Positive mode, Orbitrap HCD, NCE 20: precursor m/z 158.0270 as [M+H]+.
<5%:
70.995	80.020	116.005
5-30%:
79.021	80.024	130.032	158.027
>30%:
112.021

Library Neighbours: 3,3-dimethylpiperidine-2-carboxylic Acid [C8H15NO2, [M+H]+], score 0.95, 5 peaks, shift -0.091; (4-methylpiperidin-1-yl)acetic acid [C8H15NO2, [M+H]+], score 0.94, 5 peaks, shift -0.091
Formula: C6H7NO2S
Neutral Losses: CO (carbon monoxide) to 130.032, CH2O2 (formic acid (or H2O + CO)) to 112.021
Smiles: c1(CC(=O)O)csc(C)n1
